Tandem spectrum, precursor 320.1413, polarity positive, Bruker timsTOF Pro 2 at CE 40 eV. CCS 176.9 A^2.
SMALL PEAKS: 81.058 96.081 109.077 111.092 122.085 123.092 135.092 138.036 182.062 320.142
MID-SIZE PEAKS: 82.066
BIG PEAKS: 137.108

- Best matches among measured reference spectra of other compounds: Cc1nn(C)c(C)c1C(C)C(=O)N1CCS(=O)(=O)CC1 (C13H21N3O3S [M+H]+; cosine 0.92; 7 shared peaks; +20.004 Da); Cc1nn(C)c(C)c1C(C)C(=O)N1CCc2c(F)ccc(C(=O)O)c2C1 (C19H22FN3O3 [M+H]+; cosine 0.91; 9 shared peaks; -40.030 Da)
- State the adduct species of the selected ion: [M+H]+
- Which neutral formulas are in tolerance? C11H21F4N3OS (-0.4 ppm), C16H18FN3O3 (+2.5 ppm), C12H17N9S (+4.0 ppm), C11H19ClFN7O (+5.2 ppm), C9H15F2N9O2 (+7.4 ppm); 44 CHNOPSFCl formulas within 10 ppm
- Best-fit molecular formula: C16H18FN3O3
- Structural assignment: n1(C)nc(C)c(C(C)C(=O)Nc2cc(C(=O)O)ccc2F)c1C
